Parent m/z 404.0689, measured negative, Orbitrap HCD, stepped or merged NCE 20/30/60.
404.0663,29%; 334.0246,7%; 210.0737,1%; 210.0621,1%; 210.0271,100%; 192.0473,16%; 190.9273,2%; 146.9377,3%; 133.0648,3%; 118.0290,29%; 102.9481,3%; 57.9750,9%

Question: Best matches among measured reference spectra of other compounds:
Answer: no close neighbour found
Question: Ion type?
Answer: [M-H]-
Question: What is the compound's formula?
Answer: C19H14F3N3O2S
Question: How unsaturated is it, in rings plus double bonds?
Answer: 13
Question: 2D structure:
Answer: C1(=S)N(c2ccc(C#N)c(C(F)(F)F)c2)C(=O)C(C)(C)N1c1ccc(O)cc1
